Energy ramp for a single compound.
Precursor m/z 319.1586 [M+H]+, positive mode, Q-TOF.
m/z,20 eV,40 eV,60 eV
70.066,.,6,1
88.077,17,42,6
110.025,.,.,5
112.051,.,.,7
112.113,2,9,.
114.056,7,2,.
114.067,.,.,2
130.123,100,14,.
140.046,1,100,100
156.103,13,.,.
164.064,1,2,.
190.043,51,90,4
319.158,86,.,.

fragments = 190.043 C6H6F2N3O2+, 156.103 C8H14NO2+, 130.123 C7H16NO+, 88.077 C4H10NO+
formula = C13H20F2N4O3
smiles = CC1CCN(C(=O)Nc2cc(OC(F)F)n(C)n2)CC(C)O1
name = rac-(2R,7S)-N-[5-(difluoromethoxy)-1-methyl-1H-pyrazol-3-yl]-2,7-dimethyl-1,4-oxazepane-4-carboxamide
